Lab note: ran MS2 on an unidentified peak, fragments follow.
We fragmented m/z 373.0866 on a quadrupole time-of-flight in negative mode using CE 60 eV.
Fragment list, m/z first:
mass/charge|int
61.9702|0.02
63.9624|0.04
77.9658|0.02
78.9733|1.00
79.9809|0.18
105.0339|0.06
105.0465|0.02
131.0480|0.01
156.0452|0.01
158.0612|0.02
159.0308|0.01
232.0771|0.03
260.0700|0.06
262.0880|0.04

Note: [M-H]- assumed; M = 373.0866 + 1.0073 = 374.0939 Da.
149 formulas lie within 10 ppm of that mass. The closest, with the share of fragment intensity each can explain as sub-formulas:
C17H24FO2PS2 -0.2 ppm, 97%
C18H18N2O5S +0.6 ppm, 100%
C16H20F2N2O2S2 +1.2 ppm, 97%
C11H18N8O3S2 -1.2 ppm, 100%
C15H19FN2O6S -2.4 ppm, 100%
Candidates C18H18N2O5S and C11H18N8O3S2 explain the spectrum equally; C18H18N2O5S is correct (+0.6 ppm, RDBE 11).
Observed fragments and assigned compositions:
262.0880 C17H12NO2-, loss of CH5NO3S
260.0700 C17H10NO2-, loss of CH7NO3S
105.0339 C7H5O-, loss of C11H12N2O4S
79.9809 H2NO2S-, loss of C18H15NO3
78.9733 HNO2S-, loss of C18H16NO3
Candidate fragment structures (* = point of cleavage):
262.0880 *C(=O)C1Cc2ccccc2CN1C(=O)c1cccc(*)c1
260.0700 *C(=O)C1Cc2ccccc2CN1C(=O)c1cccc(*)c1
105.0339 *C(=O)c1cccc(*)c1
79.9809 *S(N)(=O)=O
Annotation: NS(=O)(=O)Cc1cccc(C(=O)N2Cc3ccccc3CC2C(=O)O)c1, C18H18N2O5S
